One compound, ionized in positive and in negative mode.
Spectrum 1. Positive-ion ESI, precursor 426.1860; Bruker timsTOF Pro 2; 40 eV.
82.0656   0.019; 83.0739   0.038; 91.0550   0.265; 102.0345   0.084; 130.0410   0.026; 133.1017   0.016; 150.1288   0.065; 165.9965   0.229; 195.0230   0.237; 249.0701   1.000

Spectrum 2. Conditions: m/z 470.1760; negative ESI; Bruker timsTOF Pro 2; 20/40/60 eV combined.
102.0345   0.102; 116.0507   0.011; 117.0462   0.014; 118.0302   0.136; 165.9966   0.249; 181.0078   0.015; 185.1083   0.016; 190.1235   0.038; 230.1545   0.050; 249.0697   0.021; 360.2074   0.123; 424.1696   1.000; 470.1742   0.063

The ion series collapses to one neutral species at 425.1787 from 426.1860 as [M+H]+; 425.1778 from 470.1760 as [M+HCOO]-.
Which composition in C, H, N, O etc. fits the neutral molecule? C23H27N3O3S
Annotate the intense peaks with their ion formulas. from the [M+HCOO]- precursor, 424.1696 C23H26N3O3S-, 230.1545 C15H20NO-, 190.1235 C12H16NO-, 165.9966 C7H4NO2S-, 102.0345 C7H4N-
Propose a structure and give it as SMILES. CC(CCc1ccccc1)NC(=O)C1CCN(S(=O)(=O)c2ccc(C#N)cc2)CC1
